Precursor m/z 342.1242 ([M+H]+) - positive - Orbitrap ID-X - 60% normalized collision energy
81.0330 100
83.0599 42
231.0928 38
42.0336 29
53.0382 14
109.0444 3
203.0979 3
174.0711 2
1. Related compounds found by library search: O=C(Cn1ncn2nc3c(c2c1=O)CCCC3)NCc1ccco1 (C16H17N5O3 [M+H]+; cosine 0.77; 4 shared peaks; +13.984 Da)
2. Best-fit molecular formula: C18H16FN3O3
3. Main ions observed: 231.0928 C13H12FN2O+; 83.0599 C4H7N2+; 81.0330 C5H5O+
4. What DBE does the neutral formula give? 12
5. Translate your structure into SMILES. CN1C(=O)NC(c2ccc(F)cc2)C2=C1CN(Cc1ccco1)C2=O
